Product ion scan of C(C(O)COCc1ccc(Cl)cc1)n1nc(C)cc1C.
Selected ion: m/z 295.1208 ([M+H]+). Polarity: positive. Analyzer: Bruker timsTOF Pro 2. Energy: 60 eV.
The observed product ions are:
89.0391:30 90.0464:11 99.0001:17 125.0156:100
